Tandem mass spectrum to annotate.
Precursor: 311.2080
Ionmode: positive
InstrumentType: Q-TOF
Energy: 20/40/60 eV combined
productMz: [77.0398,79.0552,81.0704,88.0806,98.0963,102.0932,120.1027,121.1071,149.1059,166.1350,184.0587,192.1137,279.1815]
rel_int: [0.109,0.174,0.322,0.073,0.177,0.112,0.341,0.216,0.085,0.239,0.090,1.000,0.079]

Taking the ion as [M+H]+, the neutral mass is 311.2080 - 1.0073 = 310.2007 Da.
Only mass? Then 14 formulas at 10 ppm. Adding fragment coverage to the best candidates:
C15H26N4O3 +0.8 ppm, 94%
C12H27FN4O4 -2.9 ppm, 77%
C9H27N8O2P +4.1 ppm, 79%
C13H23FN8 -7.2 ppm, 77%
C11H22N10O +9.4 ppm, 80%
Fragment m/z 120.1027 (C5H14NO2+) is derivable from C15H26N4O3 only; C11H22N10O lacks the atoms for it.
Of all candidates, C15H26N4O3 explains the product ions best (+0.8 ppm, RDBE 5).
Peak-by-peak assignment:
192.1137 C10H14N3O+, loss of C5H13NO2
166.1350 C9H16N3+, loss of C6H11NO3
120.1027 C5H14NO2+, loss of C10H13N3O
102.0932 C5H12NO+, loss of C10H15N3O2
98.0963 C6H12N+, loss of C9H15N3O3
81.0704 C6H9+, loss of C9H18N4O3
79.0552 C6H7+, loss of C9H20N4O3
Bond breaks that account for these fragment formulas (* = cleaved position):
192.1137 *C(=O)NC1CCCCC1n1cccn1
166.1350 *NC1CCCCC1n1cccn1
120.1027 *NC(CO)CCOC
102.0932 *CC(CCOC)N*
So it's C(COC)C(CO)NC(=O)NC1CCCCC1n1cccn1, which fits C15H26N4O3.
